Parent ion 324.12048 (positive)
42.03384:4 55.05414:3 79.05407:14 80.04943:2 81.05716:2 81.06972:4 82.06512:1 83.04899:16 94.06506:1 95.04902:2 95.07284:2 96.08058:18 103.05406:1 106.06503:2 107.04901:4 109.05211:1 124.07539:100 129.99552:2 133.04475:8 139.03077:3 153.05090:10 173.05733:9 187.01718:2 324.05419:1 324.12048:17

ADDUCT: [M+H-H2O]+
CANDIDATE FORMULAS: C17H18F3NO3 (-0.3 ppm), C15H23N3O2S2 (+1.8 ppm), C12H16FN7O4 (-3.0 ppm); 34 CHNOPSFCl formulas within 5 ppm
FORMULA: C17H18F3NO3
FRAGMENTS: 124.07539 C7H10NO+, 96.08058 C6H10N+, 83.04899 C5H7O+
SMILES: CC(O)(CNC(=O)CCc1ccc(C(F)(F)F)cc1)c1ccco1
INSTRUMENT: Orbitrap ID-X
COLLISION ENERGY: NCE 20/30/60 merged
